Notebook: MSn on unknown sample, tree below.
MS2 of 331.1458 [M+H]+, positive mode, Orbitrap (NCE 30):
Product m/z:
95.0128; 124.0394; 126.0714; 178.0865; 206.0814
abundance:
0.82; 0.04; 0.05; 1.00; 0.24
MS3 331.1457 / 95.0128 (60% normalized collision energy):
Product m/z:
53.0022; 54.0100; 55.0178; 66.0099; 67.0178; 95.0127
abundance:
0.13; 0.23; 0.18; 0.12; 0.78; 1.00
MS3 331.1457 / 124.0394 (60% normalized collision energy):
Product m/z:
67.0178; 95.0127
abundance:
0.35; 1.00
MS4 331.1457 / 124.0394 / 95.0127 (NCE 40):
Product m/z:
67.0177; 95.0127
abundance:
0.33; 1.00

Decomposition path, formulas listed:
C18H20FN2O3+, minus C13H17FN2O gives C5H3O2+
C18H20FN2O3+, minus C12H14FNO gives C6H6NO2+, minus CH3N gives C5H3O2+
1. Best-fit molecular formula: C18H19FN2O3
2. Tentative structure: CN(C(=O)C1CCN(C(=O)c2ccoc2)CC1)c1ccccc1F
